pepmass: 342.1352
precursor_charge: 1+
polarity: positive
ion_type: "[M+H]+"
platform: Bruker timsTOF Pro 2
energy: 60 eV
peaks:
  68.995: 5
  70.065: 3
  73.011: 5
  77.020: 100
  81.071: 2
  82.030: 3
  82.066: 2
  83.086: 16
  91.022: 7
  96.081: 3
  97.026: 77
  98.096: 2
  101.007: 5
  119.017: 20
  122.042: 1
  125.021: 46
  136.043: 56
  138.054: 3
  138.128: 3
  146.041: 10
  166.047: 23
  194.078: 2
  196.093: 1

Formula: C14H22F3NO3S
Smiles: O=C(CCC(F)(F)F)N(C1CCCCC1)C1CCS(=O)(=O)C1
